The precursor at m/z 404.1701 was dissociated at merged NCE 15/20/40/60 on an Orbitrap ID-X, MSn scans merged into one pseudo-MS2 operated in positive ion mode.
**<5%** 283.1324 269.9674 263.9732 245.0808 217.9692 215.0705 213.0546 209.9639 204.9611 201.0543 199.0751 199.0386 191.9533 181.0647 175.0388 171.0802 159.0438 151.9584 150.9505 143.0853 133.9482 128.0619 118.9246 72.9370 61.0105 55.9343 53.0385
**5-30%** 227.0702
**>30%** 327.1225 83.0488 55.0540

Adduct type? [M+NH4]+
Mass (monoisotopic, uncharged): 386.1366
Formulas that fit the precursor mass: C22H21ClF2N2 (+0.4 ppm), C21H22O7 (-0.7 ppm), C13H25F2N4O3PS (+2.5 ppm), C15H28Cl2N2O5 (-3.2 ppm), C14H19F5N4O3 (-3.8 ppm); 65 CHNOPSFCl formulas within 5 ppm
Anyone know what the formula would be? C21H22O7
What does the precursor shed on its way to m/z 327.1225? C2H7NO2
Index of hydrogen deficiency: 11
Any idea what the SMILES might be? CC=C(C)C(=O)OC1C(OC(C)=O)c2c(ccc3ccc(=O)oc23)OC1(C)C
Structure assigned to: DL-Praeruptorin A
Most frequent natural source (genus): Peucedanum
